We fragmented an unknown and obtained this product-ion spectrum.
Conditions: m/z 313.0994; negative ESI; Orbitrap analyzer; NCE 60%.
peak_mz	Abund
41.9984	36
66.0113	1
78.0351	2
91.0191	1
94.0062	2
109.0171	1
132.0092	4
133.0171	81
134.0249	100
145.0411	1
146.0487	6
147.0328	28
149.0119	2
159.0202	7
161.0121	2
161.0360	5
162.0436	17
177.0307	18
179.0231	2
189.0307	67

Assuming [M-H]-, what neutral mass results? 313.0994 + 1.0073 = 314.1067 Da.
Of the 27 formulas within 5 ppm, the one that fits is C17H15FN2O3 (0.0 ppm, RDBE 11).
Fragment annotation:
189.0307 C9H5N2O3-, loss of C8H9F
177.0307 C8H5N2O3-, loss of C9H9F
162.0436 C8H6N2O2-, loss of C9H8FO
161.0360 C8H5N2O2-, loss of C9H9FO
159.0202 C8H3N2O2-, loss of C9H11FO
146.0487 C8H6N2O-, loss of C9H8FO2
134.0249 C7H4NO2-, loss of C10H10FNO
133.0171 C7H3NO2-, loss of C10H11FNO
41.9984 CNO-, loss of C16H14FNO2; cyanate
Final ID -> CC(CNC(=O)c1cccc2[nH]c(=O)oc12)c1cccc(F)c1 | C17H15FN2O3
